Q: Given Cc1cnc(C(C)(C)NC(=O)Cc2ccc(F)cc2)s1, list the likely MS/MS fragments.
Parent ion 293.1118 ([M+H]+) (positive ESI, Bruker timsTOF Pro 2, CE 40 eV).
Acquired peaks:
73.0106	12
100.0219	6	C4H6NS+
109.0454	3	C7H6F+
140.0535	100
Ion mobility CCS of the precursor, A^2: 165.9
